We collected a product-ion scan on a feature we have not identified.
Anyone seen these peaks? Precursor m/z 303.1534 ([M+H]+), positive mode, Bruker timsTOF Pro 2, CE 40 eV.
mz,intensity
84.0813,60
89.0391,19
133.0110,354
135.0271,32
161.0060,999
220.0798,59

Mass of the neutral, [M+H]+ basis: 303.1534 - 1.0073 = 302.1461 Da
Taking C17H22N2OS from the 34 candidates at 10 ppm (+2.8 ppm error, RDBE 8).
Assign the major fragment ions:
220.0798 C12H14NOS+, loss of C5H9N
161.0060 C9H5OS+, loss of C8H18N2
135.0271 C8H7S+, loss of C9H16N2O
133.0110 C8H5S+, loss of C9H18N2O
84.0813 C5H10N+, loss of C12H13NOS; tetrahydropyridinium (piperidine type)
Observed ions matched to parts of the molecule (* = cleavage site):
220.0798 *N(CCC)C(=O)c1ccc2sccc2c1
161.0060 *C(=O)c1ccc2sccc2c1
135.0271 *c1ccc2sccc2c1
133.0110 *c1ccc2sccc2c1
Result: N-(piperidin-4-yl)-N-propyl-1-benzothiophene-5-carboxamide | C17H22N2OS | CCCN(C(=O)c1ccc2sccc2c1)C1CCNCC1
